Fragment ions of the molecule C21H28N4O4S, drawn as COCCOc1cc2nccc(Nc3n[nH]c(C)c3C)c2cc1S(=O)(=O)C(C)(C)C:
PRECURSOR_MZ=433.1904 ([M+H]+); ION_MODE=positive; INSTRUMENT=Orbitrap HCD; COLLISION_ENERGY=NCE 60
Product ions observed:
mz,intensity,formula
53.039,22,
81.033,154,
132.068,35,
145.003,21,
211.099,36,
212.082,35,
224.107,32,
225.114,218,C13H13N4+
226.122,546,
252.101,43,
253.109,999,C14H13N4O+
254.117,193,
255.070,149,C13H11N4S+
255.124,67,C14H15N4O+
267.125,68,C15H15N4O+
271.047,28,
281.141,115,C16H17N4O+
283.066,39,C14H11N4OS+
